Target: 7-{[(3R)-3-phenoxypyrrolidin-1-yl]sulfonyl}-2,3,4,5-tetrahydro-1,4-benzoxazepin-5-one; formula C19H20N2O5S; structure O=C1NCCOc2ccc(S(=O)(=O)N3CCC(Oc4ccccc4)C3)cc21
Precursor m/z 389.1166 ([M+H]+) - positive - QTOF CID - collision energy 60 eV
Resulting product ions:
No.	m/z	intensidade
1	106.066	100
2	162.056	70
3	134.061	64
4	81.034	62
5	79.054	54
6	77.039	39
7	120.045	25
8	109.029	20
9	116.050	13
10	107.049	12
11	68.050	11
12	93.034	9
CCS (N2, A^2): 185.4
